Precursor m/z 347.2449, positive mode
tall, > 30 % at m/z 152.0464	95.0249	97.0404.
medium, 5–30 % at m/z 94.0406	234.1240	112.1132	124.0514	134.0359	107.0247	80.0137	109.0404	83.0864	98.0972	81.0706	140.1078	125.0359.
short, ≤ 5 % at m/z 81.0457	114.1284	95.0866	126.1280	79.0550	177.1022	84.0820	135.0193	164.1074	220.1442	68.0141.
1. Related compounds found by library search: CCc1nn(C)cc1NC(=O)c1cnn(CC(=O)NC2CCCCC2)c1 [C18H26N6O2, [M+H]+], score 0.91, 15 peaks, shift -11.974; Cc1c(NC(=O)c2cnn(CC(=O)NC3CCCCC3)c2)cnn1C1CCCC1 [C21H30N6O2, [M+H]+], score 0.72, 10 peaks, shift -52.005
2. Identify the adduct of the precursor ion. [M+H]+
3. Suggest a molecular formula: C19H30N4O2
4. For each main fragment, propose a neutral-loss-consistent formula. 234.1240 C12H16N3O2+, 152.0464 C6H6N3O2+, 134.0359 C6H4N3O+, 124.0514 C5H6N3O+, 112.1132 C7H14N+, 97.0404 C4H5N2O+, 95.0249 C4H3N2O+, 94.0406 C4H4N3+
5. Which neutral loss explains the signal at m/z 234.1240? C7H15N
6. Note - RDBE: 7
7. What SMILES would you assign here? C1CCCCC1NC(=O)Cn1cc(C(=O)N2CCC(C)CC2C)cn1
8. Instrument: Bruker timsTOF Pro 2
9. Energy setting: 60 eV
10. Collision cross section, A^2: 194.9
